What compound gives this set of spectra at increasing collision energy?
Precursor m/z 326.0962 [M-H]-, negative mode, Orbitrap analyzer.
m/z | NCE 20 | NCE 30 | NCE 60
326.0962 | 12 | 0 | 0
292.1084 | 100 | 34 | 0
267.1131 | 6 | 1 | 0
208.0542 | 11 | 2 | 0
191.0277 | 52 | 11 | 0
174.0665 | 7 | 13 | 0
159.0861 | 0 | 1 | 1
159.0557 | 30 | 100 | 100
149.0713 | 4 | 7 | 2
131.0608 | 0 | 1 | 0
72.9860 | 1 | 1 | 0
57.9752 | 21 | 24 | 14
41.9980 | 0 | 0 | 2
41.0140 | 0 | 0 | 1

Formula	C17H17N3O2S
Smiles	Cc1cccc(C(=O)NC(=S)NNC(=O)Cc2ccccc2)c1
